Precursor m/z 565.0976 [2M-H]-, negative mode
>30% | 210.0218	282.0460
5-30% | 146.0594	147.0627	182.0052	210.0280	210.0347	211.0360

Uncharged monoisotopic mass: 283.0514
Anyone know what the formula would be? C12H13NO5S
What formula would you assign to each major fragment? 210.0218 C9H8NO3S-
What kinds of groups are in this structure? carboxylic acid, sulfonamide, benzene ring, furan
Compound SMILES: CN(CCC(=O)O)S(=O)(=O)c1cccc2ccoc12
Instrument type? Bruker timsTOF Pro 2
CE: stepped 20/40/60 eV
Collision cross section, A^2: 215.9
